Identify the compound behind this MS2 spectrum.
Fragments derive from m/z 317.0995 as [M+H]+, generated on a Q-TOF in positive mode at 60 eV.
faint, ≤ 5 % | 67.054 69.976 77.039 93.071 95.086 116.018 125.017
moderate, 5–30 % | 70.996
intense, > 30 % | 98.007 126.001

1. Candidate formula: C13H20N2O3S2
2. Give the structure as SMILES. Cc1cc(C(=O)N2CCCCC2CCS(C)(=O)=O)ns1
